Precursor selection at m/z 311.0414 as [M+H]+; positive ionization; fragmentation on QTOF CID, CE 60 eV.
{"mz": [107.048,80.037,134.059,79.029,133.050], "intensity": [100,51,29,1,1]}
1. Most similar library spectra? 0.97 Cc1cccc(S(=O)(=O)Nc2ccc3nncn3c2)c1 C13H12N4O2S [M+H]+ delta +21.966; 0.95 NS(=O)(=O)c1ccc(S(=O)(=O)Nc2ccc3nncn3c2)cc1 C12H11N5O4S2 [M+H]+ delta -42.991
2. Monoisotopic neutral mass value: 310.0336
3. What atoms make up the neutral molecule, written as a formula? C12H8F2N4O2S
4. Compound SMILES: O=S(=O)(Nc1ccc2nncn2c1)c1ccc(F)cc1F
